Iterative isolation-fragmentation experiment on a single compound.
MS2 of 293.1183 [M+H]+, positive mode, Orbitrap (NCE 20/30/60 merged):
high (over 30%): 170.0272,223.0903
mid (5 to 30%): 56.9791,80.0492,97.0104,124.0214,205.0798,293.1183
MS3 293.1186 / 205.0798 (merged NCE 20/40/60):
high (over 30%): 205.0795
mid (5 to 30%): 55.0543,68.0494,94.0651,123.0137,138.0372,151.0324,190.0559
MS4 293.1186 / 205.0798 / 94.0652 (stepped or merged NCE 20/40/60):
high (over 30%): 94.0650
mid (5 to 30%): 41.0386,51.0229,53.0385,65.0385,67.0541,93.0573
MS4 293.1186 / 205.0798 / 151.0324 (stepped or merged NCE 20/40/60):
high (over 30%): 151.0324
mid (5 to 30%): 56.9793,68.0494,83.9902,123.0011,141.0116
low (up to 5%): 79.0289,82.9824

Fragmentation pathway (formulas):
C12H17N6OS+, minus CH4N4O gives C11H13N2S+, minus C4H6 gives C7H7N2S+
Which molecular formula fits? C12H16N6OS. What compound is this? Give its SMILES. CC(C)C(NC(=O)c1csc(C2CC2)n1)c1nn[nH]n1.
